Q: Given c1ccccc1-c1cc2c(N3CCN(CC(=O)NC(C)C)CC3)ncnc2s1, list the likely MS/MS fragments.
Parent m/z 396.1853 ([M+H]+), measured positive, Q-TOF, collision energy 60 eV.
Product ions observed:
(186.0377 18) (211.0331 62) (213.0483 15) (227.0638 27) (240.0599 16) (252.0591 14) (254.0751 100) (280.0905 47)
Ion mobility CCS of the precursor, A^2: 205.6
